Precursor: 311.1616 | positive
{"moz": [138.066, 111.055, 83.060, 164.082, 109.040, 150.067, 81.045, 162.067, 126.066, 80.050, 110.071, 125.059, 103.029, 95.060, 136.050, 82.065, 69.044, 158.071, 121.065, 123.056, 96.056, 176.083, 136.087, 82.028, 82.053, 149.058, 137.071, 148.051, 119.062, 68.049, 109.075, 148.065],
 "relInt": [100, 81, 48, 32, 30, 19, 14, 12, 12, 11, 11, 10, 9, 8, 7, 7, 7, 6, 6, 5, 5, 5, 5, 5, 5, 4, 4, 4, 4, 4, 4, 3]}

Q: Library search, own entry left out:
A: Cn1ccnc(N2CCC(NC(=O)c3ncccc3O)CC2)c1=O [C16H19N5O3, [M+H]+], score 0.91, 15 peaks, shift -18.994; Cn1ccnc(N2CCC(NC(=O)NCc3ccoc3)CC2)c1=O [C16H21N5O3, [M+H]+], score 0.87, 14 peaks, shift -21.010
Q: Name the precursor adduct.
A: [M+H]+
Q: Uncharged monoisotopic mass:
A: 310.1542
Q: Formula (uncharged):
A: C16H18N6O
Q: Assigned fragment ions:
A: 164.082 C8H10N3O+, 162.067 C8H8N3O+, 150.067 C7H8N3O+, 138.066 C6H8N3O+, 111.055 C5H7N2O+, 109.040 C5H5N2O+, 83.060 C4H7N2+, 81.045 C4H5N2+
Q: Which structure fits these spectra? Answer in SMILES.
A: Cn1ccnc(N2CCC(Nc3ccc(C#N)cn3)CC2)c1=O
Q: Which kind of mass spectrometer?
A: Bruker timsTOF Pro 2
Q: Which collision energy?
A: 60 eV
Q: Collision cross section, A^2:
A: 174.1
